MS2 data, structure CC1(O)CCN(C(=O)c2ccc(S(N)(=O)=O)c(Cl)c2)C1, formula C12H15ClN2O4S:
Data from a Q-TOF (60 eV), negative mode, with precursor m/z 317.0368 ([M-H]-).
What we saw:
m/z                  relative abundance %
-----------------------------------------
90.035               100
77.966               71
126.011              19
89.027               18
125.003              7
115.029              5
147.055              5
189.065              4
118.029              4
217.098              3
151.007              3
171.057              3
CCS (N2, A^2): 175.6
